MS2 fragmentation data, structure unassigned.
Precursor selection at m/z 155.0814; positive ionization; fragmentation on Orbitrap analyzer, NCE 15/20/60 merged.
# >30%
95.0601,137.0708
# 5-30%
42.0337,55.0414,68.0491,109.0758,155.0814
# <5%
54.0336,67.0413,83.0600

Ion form [M+H]+; neutral M computed as 155.0814 - 1.0073 = 154.0741.
At 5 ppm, C7H10N2O2 stands as the lone formula (error -0.7 ppm, RDBE 4).
Assigned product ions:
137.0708 C7H9N2O+, loss of water (H2O)
109.0758 C6H9N2+, loss of formic acid (or H2O + CO) (CH2O2)
95.0601 C5H7N2+, loss of acetic acid (C2H4O2)
Hence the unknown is Cn1ccc(CCC(=O)O)n1, corresponding to C7H10N2O2.
